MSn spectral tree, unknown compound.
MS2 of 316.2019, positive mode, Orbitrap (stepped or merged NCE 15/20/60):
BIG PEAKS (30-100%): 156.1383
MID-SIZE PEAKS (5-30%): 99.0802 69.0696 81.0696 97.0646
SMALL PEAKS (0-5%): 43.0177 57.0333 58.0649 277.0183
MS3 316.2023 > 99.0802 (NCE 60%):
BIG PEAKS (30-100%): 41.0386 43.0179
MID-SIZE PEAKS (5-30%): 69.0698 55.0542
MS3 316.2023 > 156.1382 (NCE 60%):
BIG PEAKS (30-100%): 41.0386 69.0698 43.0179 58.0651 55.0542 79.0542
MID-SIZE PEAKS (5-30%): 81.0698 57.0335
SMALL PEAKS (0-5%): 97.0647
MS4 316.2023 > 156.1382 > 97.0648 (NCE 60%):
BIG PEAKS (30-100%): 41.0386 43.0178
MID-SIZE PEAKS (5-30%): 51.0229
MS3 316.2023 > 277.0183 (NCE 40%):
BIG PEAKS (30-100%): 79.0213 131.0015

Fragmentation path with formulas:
C18H26N3O2+ -(C12H15N3O)-> C6H11O+
C18H26N3O2+ -(C9H8N2O)-> C9H18NO+ -(C3H9N)-> C6H9O+
Q: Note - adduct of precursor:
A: [M+H]+
Q: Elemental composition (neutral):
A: C18H25N3O2
Q: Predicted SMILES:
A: C(C1CCOCC1)N(C)C(C)c1nnc(-c2cccc(C)c2)o1
Q: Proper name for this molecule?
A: methyl({1-[5-(3-methylphenyl)-1,3,4-oxadiazol-2-yl]ethyl})[(oxan-4-yl)methyl]amine
